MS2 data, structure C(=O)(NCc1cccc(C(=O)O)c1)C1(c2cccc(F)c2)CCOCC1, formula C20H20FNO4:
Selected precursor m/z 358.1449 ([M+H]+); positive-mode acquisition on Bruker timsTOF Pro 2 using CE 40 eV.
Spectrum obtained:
| m/z | rel. int. | ion |
|---|---|---|
| 149.0765 | 100 | C10H10F+ |
| 109.0454 | 64 | C7H6F+ |
| 161.0768 | 48 | C11H10F+ |
| 135.0609 | 37 | C9H8F+ |
| 179.0872 | 30 | C11H12FO+ |
| 123.0611 | 29 | C8H8F+ |
| 135.0444 | 23 | C8H7O2+ |
| 146.0535 | 17 | C10H7F+ |
| 119.0496 | 15 | C8H7O+ |
| 177.0719 | 9 | C11H10FO+ |
| 121.0452 | 7 | C8H6F+ |
| 151.0930 | 6 | C10H12F+ |
